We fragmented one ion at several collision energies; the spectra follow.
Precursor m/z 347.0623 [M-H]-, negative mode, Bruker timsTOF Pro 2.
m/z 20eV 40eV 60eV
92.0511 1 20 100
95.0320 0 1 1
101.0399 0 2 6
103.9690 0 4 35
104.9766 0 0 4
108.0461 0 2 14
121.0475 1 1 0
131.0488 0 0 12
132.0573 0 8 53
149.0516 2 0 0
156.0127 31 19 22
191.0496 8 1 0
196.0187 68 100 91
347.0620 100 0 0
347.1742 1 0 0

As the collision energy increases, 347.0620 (C15H12FN4O3S-) gives way to 92.0511 (C6H6N-) as the dominant ion.
Fragments	156.0127 C6H6NO2S-; 92.0511 C6H6N-
Formula	C15H13FN4O3S
Smiles	Cc1ccc(S(=O)(=O)Nc2nnc(-c3cc(F)ccc3C)o2)cn1
